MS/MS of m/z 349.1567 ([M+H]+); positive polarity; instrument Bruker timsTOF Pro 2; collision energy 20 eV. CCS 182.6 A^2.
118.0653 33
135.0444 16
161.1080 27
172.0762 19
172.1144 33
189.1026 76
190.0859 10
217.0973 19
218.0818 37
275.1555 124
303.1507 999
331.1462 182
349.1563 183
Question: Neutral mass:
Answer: 348.1485
Question: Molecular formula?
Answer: C18H21FN2O4
Question: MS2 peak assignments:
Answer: 331.1462 C18H20FN2O3+, 303.1507 C17H20FN2O2+, 275.1555 C16H20FN2O+, 189.1026 C11H13N2O+, 118.0653 C8H8N+
Question: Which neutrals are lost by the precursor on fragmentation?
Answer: H2O (water) to 331.1462; CH2O2 (formic acid (or H2O + CO)) to 303.1507
Question: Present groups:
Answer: carboxylic acid; amide; lactam; benzene ring
Question: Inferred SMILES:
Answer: O=C(O)C(c1ccccc1)N1CCC(NC(=O)C2(CF)CCC2)C1=O
